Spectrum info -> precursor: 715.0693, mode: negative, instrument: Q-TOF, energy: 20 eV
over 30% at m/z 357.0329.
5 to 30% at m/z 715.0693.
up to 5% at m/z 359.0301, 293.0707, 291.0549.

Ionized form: [2M-H]-. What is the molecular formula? C14H15ClN2O5S. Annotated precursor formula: C28H29Cl2N4O10S2-.
